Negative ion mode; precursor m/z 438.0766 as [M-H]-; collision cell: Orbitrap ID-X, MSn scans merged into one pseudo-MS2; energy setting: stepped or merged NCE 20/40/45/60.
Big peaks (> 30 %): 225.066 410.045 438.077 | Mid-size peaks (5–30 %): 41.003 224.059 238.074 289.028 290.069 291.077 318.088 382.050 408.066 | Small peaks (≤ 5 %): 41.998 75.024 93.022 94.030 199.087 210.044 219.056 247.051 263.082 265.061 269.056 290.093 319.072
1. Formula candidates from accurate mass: C21H17N3O6S (+0.2 ppm), C13H21F3NO10P (-3.7 ppm), C14H21ClF3NO9 (-4.1 ppm); 136 CHNOPSFCl formulas within 5 ppm
2. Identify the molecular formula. C21H17N3O6S
3. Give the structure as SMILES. CN1C(=O)c2cc(S(=O)(=O)Nc3ccc4c(c3)OCCO4)ccc2Oc2cccnc21
